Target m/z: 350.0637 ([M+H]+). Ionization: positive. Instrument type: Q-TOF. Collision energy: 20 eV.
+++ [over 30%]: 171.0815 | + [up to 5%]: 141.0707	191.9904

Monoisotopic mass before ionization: 349.0555
Write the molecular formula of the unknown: C15H15N3O3S2
Precursor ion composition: C15H16N3O3S2+
Assign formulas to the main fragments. 171.0815 C12H11O+
Structure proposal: COc1ccc2ccccc2c1CNc1ncc(S(N)(=O)=O)s1
Substance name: 2-{[(2-methoxynaphthalen-1-yl)methyl]amino}-1,3-thiazole-5-sulfonamide
